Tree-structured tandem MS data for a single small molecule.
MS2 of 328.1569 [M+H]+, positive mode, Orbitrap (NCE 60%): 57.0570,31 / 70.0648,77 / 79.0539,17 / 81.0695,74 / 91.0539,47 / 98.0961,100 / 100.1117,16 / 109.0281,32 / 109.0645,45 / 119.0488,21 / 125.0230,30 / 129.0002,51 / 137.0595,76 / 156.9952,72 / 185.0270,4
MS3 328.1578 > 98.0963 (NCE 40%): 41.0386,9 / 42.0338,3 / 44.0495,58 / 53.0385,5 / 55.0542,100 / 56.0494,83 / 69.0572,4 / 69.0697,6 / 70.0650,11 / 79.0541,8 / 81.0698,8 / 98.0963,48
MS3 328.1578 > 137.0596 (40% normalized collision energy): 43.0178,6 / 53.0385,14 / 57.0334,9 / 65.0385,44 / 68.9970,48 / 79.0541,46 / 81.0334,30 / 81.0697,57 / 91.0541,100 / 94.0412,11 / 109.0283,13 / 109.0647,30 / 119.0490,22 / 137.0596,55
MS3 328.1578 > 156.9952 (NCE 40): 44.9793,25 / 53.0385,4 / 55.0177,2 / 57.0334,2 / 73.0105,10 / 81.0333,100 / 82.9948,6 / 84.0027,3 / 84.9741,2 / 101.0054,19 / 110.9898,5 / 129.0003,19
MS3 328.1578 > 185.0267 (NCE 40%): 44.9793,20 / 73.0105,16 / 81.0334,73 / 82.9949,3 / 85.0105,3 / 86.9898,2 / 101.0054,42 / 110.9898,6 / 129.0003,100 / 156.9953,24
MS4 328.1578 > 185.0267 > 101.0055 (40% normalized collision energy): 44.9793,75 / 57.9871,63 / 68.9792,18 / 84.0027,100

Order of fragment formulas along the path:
C16H26NO4S+ -(C10H14O4S)-> C6H12N+
C16H26NO4S+ -(C8H17NO2S)-> C8H9O2+
C16H26NO4S+ -(C8H17NO)-> C8H9O3S+
FORMULA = C16H25NO4S
SMILES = CCOc1ccc(OCC)c(S(=O)(=O)N2CCCCCC2)c1
NAME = 1-(2,5-diethoxyphenyl)sulfonylazepane
